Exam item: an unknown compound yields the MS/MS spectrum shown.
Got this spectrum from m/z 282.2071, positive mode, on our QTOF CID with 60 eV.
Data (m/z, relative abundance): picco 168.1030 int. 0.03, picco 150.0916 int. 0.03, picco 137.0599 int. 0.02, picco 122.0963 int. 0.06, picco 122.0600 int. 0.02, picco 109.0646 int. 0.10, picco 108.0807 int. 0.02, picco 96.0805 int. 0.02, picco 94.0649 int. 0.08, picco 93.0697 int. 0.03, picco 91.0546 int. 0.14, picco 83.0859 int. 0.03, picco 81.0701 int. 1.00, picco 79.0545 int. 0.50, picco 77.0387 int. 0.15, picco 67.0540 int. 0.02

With [M+H]+ as the ion type, we get M = 282.2071 - 1.0073 = 281.1998.
Within 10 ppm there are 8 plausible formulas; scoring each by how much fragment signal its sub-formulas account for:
C9H27N7OS +0.2 ppm, 3%
C16H27NO3 +2.6 ppm, 99%
C14H24FN5 -6.2 ppm, 92%
For C16H27NO3, m/z 137.0599 corresponds to C8H9O2+; C14H24FN5 offers no such fragment.
Fragment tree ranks C16H27NO3 first (+2.6 ppm, RDBE 4).
Given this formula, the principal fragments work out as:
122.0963 C8H12N+, loss of C8H16O3
109.0646 C7H9O+, loss of C9H19NO2
94.0649 C6H8N+, loss of C10H20O3
91.0546 C7H7+, loss of C9H21NO3
81.0701 C6H9+, loss of C10H19NO3
79.0545 C6H7+, loss of C10H21NO3
77.0387 C6H5+, loss of C10H23NO3
Candidate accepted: CN(C(=O)C1CCC(C(=O)O)CC1)C1CCC(C)(C)C1, C16H27NO3.
The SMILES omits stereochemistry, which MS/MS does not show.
